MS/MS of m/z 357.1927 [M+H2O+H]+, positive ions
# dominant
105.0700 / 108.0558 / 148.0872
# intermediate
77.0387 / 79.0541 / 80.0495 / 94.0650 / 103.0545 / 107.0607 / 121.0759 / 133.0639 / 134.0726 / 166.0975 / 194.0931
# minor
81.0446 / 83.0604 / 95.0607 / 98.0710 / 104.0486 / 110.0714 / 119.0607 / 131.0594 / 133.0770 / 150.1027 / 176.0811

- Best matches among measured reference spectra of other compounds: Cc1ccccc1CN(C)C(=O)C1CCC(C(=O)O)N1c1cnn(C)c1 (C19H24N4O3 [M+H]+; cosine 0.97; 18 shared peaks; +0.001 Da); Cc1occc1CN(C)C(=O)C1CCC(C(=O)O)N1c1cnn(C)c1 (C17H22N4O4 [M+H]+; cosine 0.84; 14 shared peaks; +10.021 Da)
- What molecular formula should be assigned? C19H22N4O2
- Main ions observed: 148.0872 C8H10N3+; 134.0726 C7H8N3+; 108.0558 C5H6N3+; 107.0607 C6H7N2+; 105.0700 C8H9+; 103.0545 C8H7+; 79.0541 C6H7+; 77.0387 C6H5+
- Characteristic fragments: 77.0387 = phenyl
- Propose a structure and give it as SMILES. O=C(O)C1c2ccccc2CCN1Cc1nnc(C2CC2)n1C1CC1
- MS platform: Bruker timsTOF Pro 2
- Which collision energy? 60 eV
- Collision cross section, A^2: 183.1
